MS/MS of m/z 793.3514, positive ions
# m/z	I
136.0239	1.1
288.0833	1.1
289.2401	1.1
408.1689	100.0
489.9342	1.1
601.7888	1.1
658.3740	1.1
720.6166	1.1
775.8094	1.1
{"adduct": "[2M+Na]+", "formula": "C21H24FN3O3", "instrument": "Bruker timsTOF Pro 2", "collision_energy": "40 eV", "ccs": "274.6"}
